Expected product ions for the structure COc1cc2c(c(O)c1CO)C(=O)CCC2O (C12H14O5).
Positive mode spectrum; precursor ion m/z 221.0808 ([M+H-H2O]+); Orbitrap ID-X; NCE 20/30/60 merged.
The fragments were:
strong (>30%): 145.0648 221.0813
medium (5-30%): 91.0539 115.0539 117.0697 127.0540 144.0568 163.0752 173.0601 189.0548 191.0704 203.0705
weak (<5%): 55.0177 79.0538 95.0488 103.0538 105.0695 161.0597
